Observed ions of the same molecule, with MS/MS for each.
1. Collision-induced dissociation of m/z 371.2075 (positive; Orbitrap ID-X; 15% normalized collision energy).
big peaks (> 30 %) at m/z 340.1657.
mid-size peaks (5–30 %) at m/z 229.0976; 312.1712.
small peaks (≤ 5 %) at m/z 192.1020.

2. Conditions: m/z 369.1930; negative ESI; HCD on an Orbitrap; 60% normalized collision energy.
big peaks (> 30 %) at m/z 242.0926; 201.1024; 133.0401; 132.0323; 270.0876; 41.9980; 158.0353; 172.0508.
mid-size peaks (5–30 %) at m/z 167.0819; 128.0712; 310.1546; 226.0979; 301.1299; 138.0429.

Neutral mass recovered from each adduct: 370.2002 from 371.2075 as [M+H]+, 370.2003 from 369.1930 as [M-H]-.
1. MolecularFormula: C20H26N4O3
2. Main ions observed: from the [M-H]- precursor, 270.0876 C14H12N3O3-, 242.0926 C13H12N3O2-, 201.1024 C12H13N2O-, 133.0401 C7H5N2O-, 132.0323 C7H4N2O-
3. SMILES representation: CNC(=O)C1CCCCN1C(=O)c1ccc2c(c1)[nH]c(=O)n2C1CCCC1
